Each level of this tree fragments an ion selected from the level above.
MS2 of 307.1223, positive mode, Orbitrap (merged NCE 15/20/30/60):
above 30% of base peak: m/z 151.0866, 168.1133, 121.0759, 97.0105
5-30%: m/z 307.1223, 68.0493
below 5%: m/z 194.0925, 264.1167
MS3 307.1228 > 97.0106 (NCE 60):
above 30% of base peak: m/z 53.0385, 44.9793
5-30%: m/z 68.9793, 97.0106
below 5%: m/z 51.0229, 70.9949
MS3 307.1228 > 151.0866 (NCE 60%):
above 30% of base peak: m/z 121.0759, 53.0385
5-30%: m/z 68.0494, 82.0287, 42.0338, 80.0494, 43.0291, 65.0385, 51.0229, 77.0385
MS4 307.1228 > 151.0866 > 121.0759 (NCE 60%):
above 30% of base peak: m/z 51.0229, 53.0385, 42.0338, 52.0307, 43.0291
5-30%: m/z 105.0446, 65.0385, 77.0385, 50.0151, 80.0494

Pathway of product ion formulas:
C14H19N4O2S+ -(C9H14N4O2)-> C5H5S+
C14H19N4O2S+ -(C6H8N2OS)-> C8H11N2O+ -(CH2O)-> C7H9N2+
Adduct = [M+H]+
Formula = C14H18N4O2S
Smiles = Cn1nc(CNC(=O)NCc2cccs2)c2c1CCOC2
